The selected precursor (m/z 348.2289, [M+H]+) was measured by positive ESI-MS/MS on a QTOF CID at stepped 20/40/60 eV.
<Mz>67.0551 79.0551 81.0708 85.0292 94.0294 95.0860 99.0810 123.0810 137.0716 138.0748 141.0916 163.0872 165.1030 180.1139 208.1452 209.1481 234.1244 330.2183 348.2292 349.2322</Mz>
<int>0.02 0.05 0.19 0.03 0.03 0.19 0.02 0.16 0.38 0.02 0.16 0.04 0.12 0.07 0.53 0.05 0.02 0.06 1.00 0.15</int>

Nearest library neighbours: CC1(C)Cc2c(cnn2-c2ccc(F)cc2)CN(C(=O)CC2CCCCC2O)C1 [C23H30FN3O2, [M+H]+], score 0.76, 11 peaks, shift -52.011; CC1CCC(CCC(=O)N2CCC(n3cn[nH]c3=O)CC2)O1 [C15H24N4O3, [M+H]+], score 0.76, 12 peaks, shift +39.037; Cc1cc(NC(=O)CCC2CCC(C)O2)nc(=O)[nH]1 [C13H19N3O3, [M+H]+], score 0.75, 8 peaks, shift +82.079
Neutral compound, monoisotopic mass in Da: 347.2209
Neutral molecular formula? C19H29N3O3
What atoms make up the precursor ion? C19H30N3O3+
Which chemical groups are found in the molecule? amide, pyridine, piperazine
Output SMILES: CCOc1cccc(N2CCN(C(=O)CCC3CCC(C)O3)CC2)n1
Annotated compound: 1-[4-(6-ethoxypyridin-2-yl)piperazin-1-yl]-3-(5-methyloxolan-2-yl)propan-1-one
